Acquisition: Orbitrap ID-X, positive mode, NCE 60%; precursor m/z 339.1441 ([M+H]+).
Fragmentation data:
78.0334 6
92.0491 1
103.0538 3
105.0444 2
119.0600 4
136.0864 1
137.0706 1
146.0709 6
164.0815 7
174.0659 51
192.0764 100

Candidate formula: C18H18N4O3. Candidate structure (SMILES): c1c(C)nc2c(C(=O)NCC(C(=O)O)c3ccccc3)cnn2c1C.
